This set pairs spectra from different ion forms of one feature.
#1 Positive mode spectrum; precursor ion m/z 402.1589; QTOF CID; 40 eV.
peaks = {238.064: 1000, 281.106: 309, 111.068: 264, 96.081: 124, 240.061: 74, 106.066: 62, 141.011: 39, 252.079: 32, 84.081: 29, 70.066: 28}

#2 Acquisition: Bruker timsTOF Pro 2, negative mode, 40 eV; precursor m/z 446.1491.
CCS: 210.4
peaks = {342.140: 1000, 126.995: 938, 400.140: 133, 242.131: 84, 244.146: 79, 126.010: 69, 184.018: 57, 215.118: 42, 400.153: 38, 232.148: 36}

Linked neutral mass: 401.1516 from 402.1589 as [M+H]+, 401.1509 from 446.1491 as [M+HCOO]-
1. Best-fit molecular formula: C21H24ClN3O3
2. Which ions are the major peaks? from the [M+HCOO]- precursor, 400.140 C21H23ClN3O3-; 342.140 C19H21ClN3O-; 244.146 C14H18N3O-; 242.131 C14H16N3O-; 126.995 C6H4ClO-
3. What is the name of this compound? 2-(4-chlorophenoxy)-N-{1-[(phenylcarbamoyl)methyl]piperidin-4-yl}acetamide
4. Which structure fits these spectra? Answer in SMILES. O=C(CN1CCC(NC(=O)COc2ccc(Cl)cc2)CC1)Nc1ccccc1
